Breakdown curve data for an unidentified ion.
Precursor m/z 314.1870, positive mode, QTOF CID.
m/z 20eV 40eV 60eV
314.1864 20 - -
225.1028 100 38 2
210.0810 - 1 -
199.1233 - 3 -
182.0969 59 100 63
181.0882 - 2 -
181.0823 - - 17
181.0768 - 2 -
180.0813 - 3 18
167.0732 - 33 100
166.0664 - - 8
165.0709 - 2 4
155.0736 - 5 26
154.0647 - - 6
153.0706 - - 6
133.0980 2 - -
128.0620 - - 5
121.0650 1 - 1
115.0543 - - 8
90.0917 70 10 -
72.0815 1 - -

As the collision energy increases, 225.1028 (C14H13N2O+) gives way to 167.0732 (C12H9N+) as the dominant ion.
adduct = [M+H]+
fragments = 225.1028 C14H13N2O+; 182.0969 C13H12N+; 180.0813 C13H10N+; 167.0732 C12H9N+; 155.0736 C11H9N+; 90.0917 C4H12NO+
formula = C18H23N3O2
smiles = CCC(CO)NC(=O)NC(C)c1ccc(-c2cccnc2)cc1
